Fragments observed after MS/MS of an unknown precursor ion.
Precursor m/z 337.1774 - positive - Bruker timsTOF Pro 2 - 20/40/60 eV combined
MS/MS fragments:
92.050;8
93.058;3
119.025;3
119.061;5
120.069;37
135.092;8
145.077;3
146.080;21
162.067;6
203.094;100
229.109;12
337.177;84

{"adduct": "[M+H]+", "formula": "C18H20N6O", "groups": "tertiary amine, pyridine, piperazine", "smiles": "Cc1noc(-c2cccnc2N2CCN(Cc3ccccn3)CC2)n1", "name": "1-[3-(3-methyl-1,2,4-oxadiazol-5-yl)pyridin-2-yl]-4-[(pyridin-2-yl)methyl]piperazine"}
